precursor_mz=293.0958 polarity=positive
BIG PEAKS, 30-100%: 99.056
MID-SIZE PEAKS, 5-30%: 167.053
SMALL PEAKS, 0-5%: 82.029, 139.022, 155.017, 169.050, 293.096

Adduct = [M+H]+
Candidate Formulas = C14H16N2O3S (+1.2 ppm), C17H12F4 (+3.5 ppm), C13H19Cl2FN2 (-8.2 ppm); 47 CHNOPSFCl formulas within 10 ppm
Formula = C14H16N2O3S
Precursor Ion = C14H17N2O3S+
Smiles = COc1ccc(SC(C)C(=O)Nc2cc(C)no2)cc1
Name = 2-[(4-methoxyphenyl)sulfanyl]-N-(3-methyl-1,2-oxazol-5-yl)propanamide
Instrument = Bruker timsTOF Pro 2
Collision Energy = 20 eV
Ccs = 169.1
